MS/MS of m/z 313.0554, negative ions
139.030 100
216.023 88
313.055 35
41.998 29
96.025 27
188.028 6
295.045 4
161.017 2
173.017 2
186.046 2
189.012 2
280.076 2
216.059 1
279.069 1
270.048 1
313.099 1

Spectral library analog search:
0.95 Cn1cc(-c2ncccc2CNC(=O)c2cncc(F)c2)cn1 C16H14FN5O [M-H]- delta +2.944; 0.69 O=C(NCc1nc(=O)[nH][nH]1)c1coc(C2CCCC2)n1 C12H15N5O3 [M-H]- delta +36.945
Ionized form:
[M-H]-
Molecule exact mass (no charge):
314.0638
What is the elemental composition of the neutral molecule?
C15H11FN4OS
Major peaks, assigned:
216.023 C10H6N3OS-; 96.025 C5H3FN-; 41.998 CNO-
Are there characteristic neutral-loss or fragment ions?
41.998 = cyanate
Annotated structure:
O=C(NCc1nccnc1-c1ccsc1)c1cncc(F)c1
Instrument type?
Orbitrap ID-X
Collision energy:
30% (normalized)
